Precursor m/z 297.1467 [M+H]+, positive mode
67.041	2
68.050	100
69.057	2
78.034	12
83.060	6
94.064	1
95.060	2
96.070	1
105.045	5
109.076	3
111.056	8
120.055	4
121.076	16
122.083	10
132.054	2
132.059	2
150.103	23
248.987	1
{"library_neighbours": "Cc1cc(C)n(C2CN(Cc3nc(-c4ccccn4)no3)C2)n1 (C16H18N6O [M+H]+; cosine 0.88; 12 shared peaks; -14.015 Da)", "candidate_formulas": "C14H20F4O2 (-1.8 ppm), C15H16N6O (+2.9 ppm), C14H26ClFOS (+5.8 ppm), C10H22FN4O3P (-6.5 ppm), C17H25ClS (+9.7 ppm); 31 CHNOPSFCl formulas within 10 ppm", "formula": "C15H16N6O", "smiles": "c1(-c2ccccn2)noc(CN2CC(n3cc(C)cn3)C2)n1", "instrument": "Bruker timsTOF Pro 2", "collision_energy": "40 eV", "ccs": "163.5"}
